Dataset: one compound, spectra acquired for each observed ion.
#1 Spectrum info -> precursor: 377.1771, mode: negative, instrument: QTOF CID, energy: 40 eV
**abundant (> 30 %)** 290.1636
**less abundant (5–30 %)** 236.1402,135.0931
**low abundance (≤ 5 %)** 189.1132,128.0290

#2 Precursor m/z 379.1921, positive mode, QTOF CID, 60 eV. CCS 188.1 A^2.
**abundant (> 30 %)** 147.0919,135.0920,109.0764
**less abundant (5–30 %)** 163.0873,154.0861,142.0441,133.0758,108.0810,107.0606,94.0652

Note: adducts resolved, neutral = 378.1844 from 377.1771 as [M-H]-, 378.1848 from 379.1921 as [M+H]+.
Proposed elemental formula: C17H26N6O2S. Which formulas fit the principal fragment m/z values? from the [M-H]- precursor, 236.1402 C12H18N3O2-; 135.0931 C8H11N2-. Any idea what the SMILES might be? CCc1nsc(NCC2CC(=O)N(CCOC)C2c2cnn(C)c2C)n1.
